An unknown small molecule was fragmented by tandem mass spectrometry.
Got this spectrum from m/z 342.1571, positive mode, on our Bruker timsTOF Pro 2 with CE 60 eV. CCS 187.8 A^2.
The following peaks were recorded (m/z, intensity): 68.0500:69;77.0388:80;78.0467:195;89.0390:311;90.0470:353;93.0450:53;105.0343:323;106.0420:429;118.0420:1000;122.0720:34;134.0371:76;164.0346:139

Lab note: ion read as [M+H]+, so M = 342.1571 - 1.0073 = 341.1498 Da.
Mass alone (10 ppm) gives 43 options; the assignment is C17H19N5O3, error +3.0 ppm, RDBE 11.
MS2 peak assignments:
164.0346 C8H6NO3+, loss of C9H14N4
122.0720 C6H8N3+, loss of C11H12N2O3
106.0420 C5H4N3+, loss of C12H16N2O3
105.0343 C7H5O+, loss of C10H15N5O2; benzoyl
93.0450 C5H5N2+, loss of C12H15N3O3
90.0470 C7H6+, loss of C10H14N5O3
89.0390 C7H5+, loss of C10H15N5O3
77.0388 C6H5+, loss of C11H15N5O3; phenyl
Verdict: Cc1cc([N+](=O)[O-])ccc1C(=O)NCc1nnc(C2CC2)n1C1CC1 (formula C17H19N5O3).
